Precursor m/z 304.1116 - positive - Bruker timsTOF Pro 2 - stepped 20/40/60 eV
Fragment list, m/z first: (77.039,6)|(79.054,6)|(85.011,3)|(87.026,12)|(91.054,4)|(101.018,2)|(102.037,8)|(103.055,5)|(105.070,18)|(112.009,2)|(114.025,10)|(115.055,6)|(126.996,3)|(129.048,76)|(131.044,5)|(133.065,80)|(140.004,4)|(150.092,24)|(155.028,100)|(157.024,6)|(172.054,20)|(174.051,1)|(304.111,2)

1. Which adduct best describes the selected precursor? [M+H]+
2. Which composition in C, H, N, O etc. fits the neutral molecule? C15H17N3O2S
3. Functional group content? alcohol, urea, benzene ring, thiazole
4. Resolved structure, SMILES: CCc1cnc(NC(=O)NC2c3ccccc3CC2O)s1
